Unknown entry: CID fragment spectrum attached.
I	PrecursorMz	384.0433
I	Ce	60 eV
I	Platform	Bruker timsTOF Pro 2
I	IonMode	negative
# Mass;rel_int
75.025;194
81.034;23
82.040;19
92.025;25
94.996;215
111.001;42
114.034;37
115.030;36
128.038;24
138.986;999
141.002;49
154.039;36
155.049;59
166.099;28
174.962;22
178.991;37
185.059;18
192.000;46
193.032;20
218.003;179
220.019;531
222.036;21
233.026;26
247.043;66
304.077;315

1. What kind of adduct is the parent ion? [M-H]-
2. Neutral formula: C15H16ClN3O5S
3. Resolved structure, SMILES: O=C(O)c1ccc(S(=O)(=O)Nc2ccn(C3CCOCC3)n2)cc1Cl
4. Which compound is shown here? 2-chloro-4-{[1-(oxan-4-yl)-1H-pyrazol-3-yl]sulfamoyl}benzoic acid
